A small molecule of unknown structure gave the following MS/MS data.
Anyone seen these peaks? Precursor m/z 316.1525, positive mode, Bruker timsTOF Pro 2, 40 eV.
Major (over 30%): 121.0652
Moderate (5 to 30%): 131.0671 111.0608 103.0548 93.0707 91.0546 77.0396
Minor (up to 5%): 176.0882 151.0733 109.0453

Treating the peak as [M+H]+ leaves a neutral of 316.1525 - 1.0073 = 315.1452 Da.
38 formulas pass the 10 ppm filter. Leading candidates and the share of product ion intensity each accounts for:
C11H18FN7O3 -0.9 ppm, 100%
C16H20F3NO2 +1.9 ppm, 100%
C16H23F2NOS -5.1 ppm, 98%
C19H19F2NO +5.6 ppm, 98%
While C16H20F3NO2 and C11H18FN7O3 explain an equal share of the peaks, the assignment goes to C16H20F3NO2 (+1.9 ppm, RDBE 6).
The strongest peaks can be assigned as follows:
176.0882 C8H12F2NO+, loss of C8H9FO
131.0671 C7H9F2+, loss of C9H12FNO2
121.0652 C8H9O+, loss of C8H12F3NO
111.0608 C7H8F+, loss of C9H13F2NO2
109.0453 C7H6F+, loss of C9H15F2NO2
103.0548 C8H7+, loss of C8H14F3NO2
91.0546 C7H7+, loss of C9H14F3NO2; benzyl/tropylium
Here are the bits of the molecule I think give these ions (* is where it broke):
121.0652 *CCc1ccc(O)cc1
103.0548 *CCc1ccc(*)cc1
91.0546 *Cc1ccc(*)cc1
Correct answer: Oc1ccc(CCNC(=O)C2CCCCC2C(F)(F)F)cc1 with formula C16H20F3NO2
Alternative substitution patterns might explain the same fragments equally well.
